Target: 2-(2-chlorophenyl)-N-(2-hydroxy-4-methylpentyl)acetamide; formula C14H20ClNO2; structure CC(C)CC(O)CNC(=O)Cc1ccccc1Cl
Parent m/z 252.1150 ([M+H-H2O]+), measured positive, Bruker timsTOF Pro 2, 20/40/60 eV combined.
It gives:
above 30% of base peak: 100.1125 / 125.0156. 5-30%: 83.0858 / 89.0385 / 90.0461 / 98.9997 / 170.0366 / 252.1160. below 5%: 91.0551 / 182.0375.
